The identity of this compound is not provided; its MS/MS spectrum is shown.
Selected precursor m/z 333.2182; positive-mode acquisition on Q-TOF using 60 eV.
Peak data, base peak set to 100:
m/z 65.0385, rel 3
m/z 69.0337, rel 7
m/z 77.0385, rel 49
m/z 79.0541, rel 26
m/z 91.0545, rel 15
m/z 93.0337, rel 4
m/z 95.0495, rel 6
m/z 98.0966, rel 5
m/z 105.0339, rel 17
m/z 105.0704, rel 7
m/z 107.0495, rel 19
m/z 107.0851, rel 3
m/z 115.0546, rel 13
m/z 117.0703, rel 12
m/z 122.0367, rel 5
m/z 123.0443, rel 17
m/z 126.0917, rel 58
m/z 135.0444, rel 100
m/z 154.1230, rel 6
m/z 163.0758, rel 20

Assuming [M+H]+, subtracting the adduct gives 333.2182 - 1.0073 = 332.2109 Da for the neutral.
18 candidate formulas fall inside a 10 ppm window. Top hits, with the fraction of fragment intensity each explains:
C12H28N8OS +0.7 ppm, 52%
C19H28N2O3 +2.8 ppm, 99%
C13H29N6O2P +5.9 ppm, 58%
C12H25FN8O2 +7.4 ppm, 58%
Selected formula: C19H28N2O3 (error +2.8 ppm, RDBE 7).
Working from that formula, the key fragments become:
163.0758 C10H11O2+, loss of C9H18N2O
135.0444 C8H7O2+, loss of C11H22N2O
126.0917 C7H12NO+, loss of C12H17NO2
107.0495 C7H7O+, loss of C12H22N2O2
105.0339 C7H5O+, loss of C12H24N2O2
79.0541 C6H7+, loss of C13H22N2O3
77.0385 C6H5+, loss of C13H24N2O3; phenyl
Fragment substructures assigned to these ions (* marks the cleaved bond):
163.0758 *Cc1cccc2c1OCCCO2
126.0917 *C(CC)N1CCCC1=O
The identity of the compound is CCC(CCNCc1cccc2c1OCCCO2)N1CCCC1=O, formula C19H28N2O3.
